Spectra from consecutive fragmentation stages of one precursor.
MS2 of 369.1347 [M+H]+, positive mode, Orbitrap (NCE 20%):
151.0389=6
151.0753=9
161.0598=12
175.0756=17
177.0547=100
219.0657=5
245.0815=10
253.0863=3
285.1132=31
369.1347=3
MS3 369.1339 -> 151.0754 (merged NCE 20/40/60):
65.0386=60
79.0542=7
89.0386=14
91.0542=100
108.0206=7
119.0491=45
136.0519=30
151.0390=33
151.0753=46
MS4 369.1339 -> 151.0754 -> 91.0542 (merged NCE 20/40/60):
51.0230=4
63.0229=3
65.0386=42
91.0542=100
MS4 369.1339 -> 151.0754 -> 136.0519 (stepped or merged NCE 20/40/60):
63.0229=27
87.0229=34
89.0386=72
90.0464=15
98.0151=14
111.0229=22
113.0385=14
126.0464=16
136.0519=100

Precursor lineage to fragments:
C21H21O6+ -(C12H10O4)-> C9H11O2+ -(C2H4O2)-> C7H7+
C21H21O6+ -(C12H10O4)-> C9H11O2+ -(CH3)-> C8H8O2+
Formula: C21H20O6
Np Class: Shikimates and Phenylpropanoids > Diarylheptanoids > Linear diarylheptanoids
Smiles: COc1cc(C=CC(=O)CC(=O)C=Cc2ccc(O)c(OC)c2)ccc1O
Name: curcumin
Main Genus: Curcuma
